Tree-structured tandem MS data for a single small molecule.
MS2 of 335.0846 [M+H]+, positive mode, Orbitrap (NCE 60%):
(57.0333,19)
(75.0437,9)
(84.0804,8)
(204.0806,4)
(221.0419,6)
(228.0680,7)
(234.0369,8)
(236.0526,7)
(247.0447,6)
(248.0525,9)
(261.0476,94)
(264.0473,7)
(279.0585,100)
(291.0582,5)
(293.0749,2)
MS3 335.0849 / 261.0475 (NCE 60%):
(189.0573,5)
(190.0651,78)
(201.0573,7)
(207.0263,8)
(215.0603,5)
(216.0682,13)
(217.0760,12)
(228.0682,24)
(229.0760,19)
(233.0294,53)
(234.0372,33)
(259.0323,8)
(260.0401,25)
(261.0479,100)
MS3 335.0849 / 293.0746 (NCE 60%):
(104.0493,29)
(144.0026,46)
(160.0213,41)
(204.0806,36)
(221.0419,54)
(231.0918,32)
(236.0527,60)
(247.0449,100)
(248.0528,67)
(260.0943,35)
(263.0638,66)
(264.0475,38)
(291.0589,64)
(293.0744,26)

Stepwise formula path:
C19H15N2O2S+, minus C3H6O2 gives C16H9N2S+
C19H15N2O2S+, minus C2H2O gives C17H13N2OS+
Question: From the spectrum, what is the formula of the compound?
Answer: C19H14N2O2S
Question: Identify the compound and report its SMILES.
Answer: CC(=O)COc1nc(-c2ccccc2)cc(-c2cccs2)c1C#N
Question: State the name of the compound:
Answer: 2-(2-oxopropoxy)-6-phenyl-4-(2-thienyl)nicotinonitrile
